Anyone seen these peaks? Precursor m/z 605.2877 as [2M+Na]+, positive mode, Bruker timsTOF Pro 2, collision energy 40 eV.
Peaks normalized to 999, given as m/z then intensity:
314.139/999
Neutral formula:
C17H17N5
Assigned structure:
c1ccc(N2CCC(Nc3ccc4nccnc4n3)C2)cc1
